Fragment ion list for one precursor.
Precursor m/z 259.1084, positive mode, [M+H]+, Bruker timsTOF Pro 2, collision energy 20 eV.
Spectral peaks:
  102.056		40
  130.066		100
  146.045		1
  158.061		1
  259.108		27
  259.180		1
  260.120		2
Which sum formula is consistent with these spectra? C14H14N2O3. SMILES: O=C(O)C1CN(C(=O)Cc2c[nH]c3ccccc23)C1.
